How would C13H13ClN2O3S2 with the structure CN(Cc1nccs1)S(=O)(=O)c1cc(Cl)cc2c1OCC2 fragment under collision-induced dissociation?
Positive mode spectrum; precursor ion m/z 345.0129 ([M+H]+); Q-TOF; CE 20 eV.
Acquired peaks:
	(345.013,1000) (C13H14ClN2O3S2+)
	(98.006,932) (C4H4NS+)
	(252.025,132)
	(190.995,112)
	(301.971,62) (C11H9ClNO3S2+)
	(216.973,50) (C8H6ClO3S+)
	(127.033,22) (C5H7N2S+)
CCS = 173.8
